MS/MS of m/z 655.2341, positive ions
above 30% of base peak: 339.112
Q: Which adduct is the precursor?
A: [2M+Na]+
Q: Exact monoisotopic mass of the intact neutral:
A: 316.1223
Q: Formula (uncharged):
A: C17H17FN2O3
Q: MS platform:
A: Bruker timsTOF Pro 2
Q: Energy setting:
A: 20 eV
Q: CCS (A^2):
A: 246.5
